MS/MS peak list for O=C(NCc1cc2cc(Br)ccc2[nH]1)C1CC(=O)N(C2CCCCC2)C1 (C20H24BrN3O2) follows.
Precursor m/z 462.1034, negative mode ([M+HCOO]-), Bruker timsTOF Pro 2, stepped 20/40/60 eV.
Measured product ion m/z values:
- up to 5%: 193.9622 [C8H5BrN-]
- 5 to 30%: 98.0239 [C4H4NO2-]; 222.9885 [C9H8BrN2-]
- over 30%: 416.0987 [C20H23BrN3O2-]; 209.1292 [C11H17N2O2-]
